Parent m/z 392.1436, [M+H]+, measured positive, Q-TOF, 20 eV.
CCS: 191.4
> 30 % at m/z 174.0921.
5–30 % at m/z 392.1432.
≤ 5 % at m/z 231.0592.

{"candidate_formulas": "C22H21N3O2S (+2.2 ppm), C17H21F4N3OS (+5.6 ppm), C11H21N9O5S (-5.9 ppm), C18H17N9S (+9.1 ppm); 123 CHNOPSFCl formulas within 10 ppm", "formula": "C22H21N3O2S", "smiles": "O=C(Cc1csc(-c2ccccc2)n1)NCc1ccc(N2CCCC2=O)cc1", "name": "N-{[4-(2-oxopyrrolidin-1-yl)phenyl]methyl}-2-(2-phenyl-1,3-thiazol-4-yl)acetamide"}
